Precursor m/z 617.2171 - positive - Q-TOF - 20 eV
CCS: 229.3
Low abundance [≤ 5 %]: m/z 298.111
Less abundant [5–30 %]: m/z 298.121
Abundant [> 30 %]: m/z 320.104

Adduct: [2M+Na]+
Formula: C13H19N3O3S
Fragments: 320.104 C13H19N3NaO3S+
